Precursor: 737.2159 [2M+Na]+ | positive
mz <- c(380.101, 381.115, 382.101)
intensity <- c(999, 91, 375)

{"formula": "C20H20ClNO3", "instrument": "Bruker timsTOF Pro 2", "collision_energy": "stepped 20/40/60 eV", "ccs": "281.1"}
